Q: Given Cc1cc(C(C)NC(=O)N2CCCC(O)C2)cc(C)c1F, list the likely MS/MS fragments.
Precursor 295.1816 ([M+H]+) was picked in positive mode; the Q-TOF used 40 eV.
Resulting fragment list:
151.0924 999 C10H12F+
131.0863 197
84.0812 174 C5H10N+
91.0547 103 C7H7+
116.0624 90 C9H8+
149.0770 67 C10H10F+
123.0611 45 C8H8F+
129.0709 40
115.0550 38
136.0683 22 C9H9F+
127.0872 21 C6H11N2O+
Ion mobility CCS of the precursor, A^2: 171.3
